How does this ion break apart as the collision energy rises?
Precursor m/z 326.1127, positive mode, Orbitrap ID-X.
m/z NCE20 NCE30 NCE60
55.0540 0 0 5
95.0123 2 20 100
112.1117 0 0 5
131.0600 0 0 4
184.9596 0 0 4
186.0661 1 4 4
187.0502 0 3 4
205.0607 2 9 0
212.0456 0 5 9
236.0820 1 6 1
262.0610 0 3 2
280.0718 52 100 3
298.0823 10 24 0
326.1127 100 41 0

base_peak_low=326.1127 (C17H16N3O4+); base_peak_high=95.0123 (C5H3O2+)
1. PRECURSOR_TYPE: [M+H]+
2. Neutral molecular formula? C17H15N3O4
3. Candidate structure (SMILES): CCOC(=O)c1cnn(-c2ccccc2)c1NC(=O)c1ccco1
4. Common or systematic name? ethyl 5-(2-furoylamino)-1-phenyl-1H-pyrazole-4-carboxylate
